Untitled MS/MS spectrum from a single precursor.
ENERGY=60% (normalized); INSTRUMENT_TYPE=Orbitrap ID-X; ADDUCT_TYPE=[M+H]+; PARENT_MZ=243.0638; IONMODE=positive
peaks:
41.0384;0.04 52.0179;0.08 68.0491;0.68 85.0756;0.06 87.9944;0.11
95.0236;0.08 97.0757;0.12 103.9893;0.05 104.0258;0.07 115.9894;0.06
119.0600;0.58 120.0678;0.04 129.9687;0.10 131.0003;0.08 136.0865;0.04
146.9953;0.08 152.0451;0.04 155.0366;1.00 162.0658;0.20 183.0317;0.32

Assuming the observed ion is [M+H]+, M is 243.0638 - 1.0073 = 242.0565 Da.
Of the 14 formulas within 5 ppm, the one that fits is C9H11ClN4O2 (-2.2 ppm, RDBE 6).
Taking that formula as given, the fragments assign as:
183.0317 C8H8ClN2O+, loss of CH4N2O
162.0658 C8H8N3O+, loss of CH4ClNO
146.9953 C4H4ClN2O2+, loss of C5H8N2
131.0003 C4H4ClN2O+, loss of C5H8N2O
129.9687 C4HClNO2+, loss of C5H11N3
97.0757 C5H9N2+, loss of C4H3ClN2O2
95.0236 C4H3N2O+, loss of C5H9ClN2O
68.0491 C4H6N+, loss of C5H6ClN3O2
52.0179 C3H2N+, loss of C6H10ClN3O2
Observed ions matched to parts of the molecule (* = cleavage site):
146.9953 *c1nc(O)nc(O)c1Cl
97.0757 *CN1CCCC1=N
68.0491 *CCCC(*)=N
52.0179 *CCC(*)=N
So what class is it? Organoheterocyclic compounds > Diazines > Pyrimidines and pyrimidine derivatives
Top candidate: Tipiracil, C9H11ClN4O2, SMILES N=C1CCCN1Cc1nc(O)nc(O)c1Cl
No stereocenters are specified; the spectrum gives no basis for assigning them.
